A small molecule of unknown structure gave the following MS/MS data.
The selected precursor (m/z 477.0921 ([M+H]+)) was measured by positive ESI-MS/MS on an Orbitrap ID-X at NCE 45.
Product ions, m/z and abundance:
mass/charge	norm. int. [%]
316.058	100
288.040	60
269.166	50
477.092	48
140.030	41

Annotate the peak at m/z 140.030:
C7H4F2N+
Deduce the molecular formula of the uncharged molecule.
C25H15ClF2N4O2
In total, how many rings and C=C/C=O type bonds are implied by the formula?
19
Propose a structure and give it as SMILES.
O=C(O)c1ccc(Nc2ncc3c(n2)-c2ccc(Cl)cc2C(c2c(F)cccc2F)=NC3)cc1
